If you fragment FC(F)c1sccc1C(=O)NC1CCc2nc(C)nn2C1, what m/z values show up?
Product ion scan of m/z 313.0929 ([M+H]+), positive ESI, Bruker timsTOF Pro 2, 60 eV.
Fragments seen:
over 30%: m/z 132.993 / 134.072 / 136.088 / 160.988
5 to 30%: m/z 78.035 / 93.046 / 97.064 / 110.007 / 110.072 / 112.986 / 135.986 / 162.038
CCS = 165.9
